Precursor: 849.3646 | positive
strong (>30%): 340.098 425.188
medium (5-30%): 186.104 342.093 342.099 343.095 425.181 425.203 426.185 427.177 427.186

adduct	[2M+H]+
formula	C22H25ClN6O
rdbe	13
smiles	Cc1cc(C)n(-c2ccc(CNc3ncc(C(=O)N4CCCCC4)cc3Cl)cn2)n1
instrument	Bruker timsTOF Pro 2
collision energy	60 eV
ccs	262.9
